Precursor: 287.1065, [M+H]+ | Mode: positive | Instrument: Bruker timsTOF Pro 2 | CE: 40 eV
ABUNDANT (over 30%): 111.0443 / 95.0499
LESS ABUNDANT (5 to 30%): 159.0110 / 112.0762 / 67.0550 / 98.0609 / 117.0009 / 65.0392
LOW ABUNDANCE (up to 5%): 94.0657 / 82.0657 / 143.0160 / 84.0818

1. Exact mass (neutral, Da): 286.0987
2. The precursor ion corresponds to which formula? C12H19N2O4S+
3. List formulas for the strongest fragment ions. 159.0110 C6H7O3S+, 112.0762 C6H10NO+, 98.0609 C5H8NO+, 95.0499 C6H7O+, 67.0550 C5H7+
4. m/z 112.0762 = C6H10NO+
5. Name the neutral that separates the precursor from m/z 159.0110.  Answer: C6H12N2O
6. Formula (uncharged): C12H18N2O4S
7. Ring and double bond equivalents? 5
8. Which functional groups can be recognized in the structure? lactam, sulfonamide, furan
9. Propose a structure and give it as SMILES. Cc1cc(S(=O)(=O)NCC2(C)CCC(=O)N2)c(C)o1
